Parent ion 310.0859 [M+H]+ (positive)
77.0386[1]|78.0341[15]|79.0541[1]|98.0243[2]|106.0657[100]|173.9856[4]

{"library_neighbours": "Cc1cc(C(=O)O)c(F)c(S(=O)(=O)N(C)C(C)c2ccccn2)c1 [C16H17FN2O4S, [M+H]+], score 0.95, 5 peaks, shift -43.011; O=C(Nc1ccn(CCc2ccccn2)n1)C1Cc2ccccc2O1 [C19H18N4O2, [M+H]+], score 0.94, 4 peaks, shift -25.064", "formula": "C13H15N3O4S", "precursor_ion": "C13H16N3O4S+", "fragments": "173.9856 C5H4NO4S+, 106.0657 C7H8N+, 78.0341 C5H4N+", "smiles": "c1(C(C)NC(=O)c2ccc(S(=O)(=O)NC)o2)ccccn1", "instrument": "Bruker timsTOF Pro 2", "collision_energy": "40 eV", "ccs": "173.6"}
